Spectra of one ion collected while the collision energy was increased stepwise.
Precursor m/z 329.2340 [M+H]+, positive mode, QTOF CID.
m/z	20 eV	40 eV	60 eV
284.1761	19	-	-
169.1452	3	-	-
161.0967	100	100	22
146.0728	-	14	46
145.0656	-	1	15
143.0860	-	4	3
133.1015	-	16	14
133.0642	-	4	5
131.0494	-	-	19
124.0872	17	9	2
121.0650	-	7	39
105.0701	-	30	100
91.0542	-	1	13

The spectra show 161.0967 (C11H13O+) as the strongest signal at low energy, with 105.0701 (C8H9+) taking its place at high energy.
Fragments: 284.1761 C17H22N3O+, 161.0967 C11H13O+, 146.0728 C8H8N3+, 145.0656 C10H9O+, 133.1015 C10H13+, 131.0494 C9H7O+, 124.0872 C6H10N3+, 121.0650 C8H9O+
Formula: C19H28N4O
Smiles: Cc1ccc2c(c1)OCCCC2NCC(c1cnn(C)c1)N(C)C
